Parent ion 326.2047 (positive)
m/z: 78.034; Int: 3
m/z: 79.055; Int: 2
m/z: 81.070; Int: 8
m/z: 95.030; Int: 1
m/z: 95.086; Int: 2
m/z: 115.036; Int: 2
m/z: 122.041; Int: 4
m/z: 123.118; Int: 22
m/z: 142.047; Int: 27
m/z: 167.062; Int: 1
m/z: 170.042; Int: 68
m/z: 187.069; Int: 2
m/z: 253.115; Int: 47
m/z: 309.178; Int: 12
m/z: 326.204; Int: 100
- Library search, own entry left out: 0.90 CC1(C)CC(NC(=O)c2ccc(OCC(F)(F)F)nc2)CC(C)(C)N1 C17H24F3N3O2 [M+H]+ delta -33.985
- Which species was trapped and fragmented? [M+H]+
- Mass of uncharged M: 325.1966
- What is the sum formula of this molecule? C17H25F2N3O
- Which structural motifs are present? amide, secondary amine, pyridine, piperidine
- What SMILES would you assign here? C1(C)(C)CC(NC(=O)c2ccc(C(C)(F)F)nc2)CC(C)(C)N1
- Instrument: Bruker timsTOF Pro 2
- Energy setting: 20/40/60 eV combined
